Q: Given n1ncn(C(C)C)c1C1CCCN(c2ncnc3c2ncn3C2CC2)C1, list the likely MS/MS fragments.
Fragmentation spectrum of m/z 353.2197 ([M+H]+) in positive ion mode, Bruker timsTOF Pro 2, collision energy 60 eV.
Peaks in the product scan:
136.088 : 999 (C7H10N3+)
176.093 : 489 (C8H10N5+)
188.094 : 281 (C9H10N5+)
136.062 : 260 (C5H6N5+)
121.064 : 239 (C6H7N3+)
108.056 : 227 (C5H6N3+)
120.056 : 213 (C6H6N3+)
202.109 : 169 (C10H12N5+)
